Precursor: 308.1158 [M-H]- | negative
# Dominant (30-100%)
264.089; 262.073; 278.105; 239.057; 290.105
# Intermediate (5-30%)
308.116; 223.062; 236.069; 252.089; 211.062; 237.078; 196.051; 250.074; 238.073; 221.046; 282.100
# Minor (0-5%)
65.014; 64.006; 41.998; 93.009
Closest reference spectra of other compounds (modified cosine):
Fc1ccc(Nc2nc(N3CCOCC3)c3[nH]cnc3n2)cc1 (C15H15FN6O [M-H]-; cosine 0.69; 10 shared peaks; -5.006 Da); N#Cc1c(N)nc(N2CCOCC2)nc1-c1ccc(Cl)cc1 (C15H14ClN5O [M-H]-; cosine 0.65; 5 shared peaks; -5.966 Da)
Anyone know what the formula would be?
C16H15N5O2
Notable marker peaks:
41.998 = cyanate
Hydrogen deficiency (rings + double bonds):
12
Propose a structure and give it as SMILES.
O=c1nc(-c2ccccc2)[nH]c2nc(N3CCOCC3)ncc12
MS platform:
Orbitrap ID-X
Energy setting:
NCE 60%
